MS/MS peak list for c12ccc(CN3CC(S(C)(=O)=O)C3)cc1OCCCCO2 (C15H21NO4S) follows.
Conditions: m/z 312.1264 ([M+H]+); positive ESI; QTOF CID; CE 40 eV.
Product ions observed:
* 77.0389:2
* 123.0449:100
* 135.0448:39
* 177.0916:48
CCS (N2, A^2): 175.2
